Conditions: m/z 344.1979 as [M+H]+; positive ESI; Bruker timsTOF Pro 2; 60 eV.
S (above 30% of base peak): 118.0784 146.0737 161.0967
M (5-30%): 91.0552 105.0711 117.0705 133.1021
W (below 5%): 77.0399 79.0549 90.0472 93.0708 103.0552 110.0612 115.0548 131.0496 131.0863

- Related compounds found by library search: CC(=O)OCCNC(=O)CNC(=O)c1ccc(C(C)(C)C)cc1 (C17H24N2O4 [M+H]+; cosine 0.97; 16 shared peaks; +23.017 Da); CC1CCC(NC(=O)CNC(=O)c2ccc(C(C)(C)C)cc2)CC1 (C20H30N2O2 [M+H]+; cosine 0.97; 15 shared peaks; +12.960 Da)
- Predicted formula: C19H25N3O3
- Formula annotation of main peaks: 161.0967 C11H13O+, 133.1021 C10H13+, 131.0863 C10H11+, 118.0784 C9H10+, 117.0705 C9H9+
- Precursor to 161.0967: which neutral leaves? C8H13N3O2
- Are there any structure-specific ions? 77.0399 = phenyl
- Present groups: amide; benzene ring; alkyne
- What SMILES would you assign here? C(CC(=O)NCC#C)NC(=O)CNC(=O)c1ccc(C(C)(C)C)cc1
